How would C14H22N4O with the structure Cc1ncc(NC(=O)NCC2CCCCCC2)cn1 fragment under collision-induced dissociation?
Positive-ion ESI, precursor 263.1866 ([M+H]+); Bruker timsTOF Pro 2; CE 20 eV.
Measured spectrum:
69.070:2[C5H9+] 110.072:26[C5H8N3+] 111.118:6[C8H15+] 128.144:17[C8H18N+] 136.051:100[C6H6N3O+] 263.187:86[C14H23N4O+]
Ion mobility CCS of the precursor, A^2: 174.2
